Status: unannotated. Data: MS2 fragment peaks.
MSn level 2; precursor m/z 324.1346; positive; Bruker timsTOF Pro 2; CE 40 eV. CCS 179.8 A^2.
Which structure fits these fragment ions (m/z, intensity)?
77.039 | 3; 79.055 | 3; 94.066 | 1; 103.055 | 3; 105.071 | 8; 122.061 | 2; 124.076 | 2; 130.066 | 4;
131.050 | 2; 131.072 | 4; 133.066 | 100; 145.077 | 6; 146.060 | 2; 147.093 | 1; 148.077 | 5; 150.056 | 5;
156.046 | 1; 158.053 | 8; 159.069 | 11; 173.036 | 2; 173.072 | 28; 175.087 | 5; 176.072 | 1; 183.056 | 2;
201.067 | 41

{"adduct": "[M+H]+", "formula": "C18H17N3O3", "smiles": "c1cc2c(cc1Cc1noc(-c3noc4c3CCCC4)n1)CCO2", "name": "3-{3-[(2,3-dihydro-1-benzofuran-5-yl)methyl]-1,2,4-oxadiazol-5-yl}-4,5,6,7-tetrahydro-1,2-benzoxazole"}
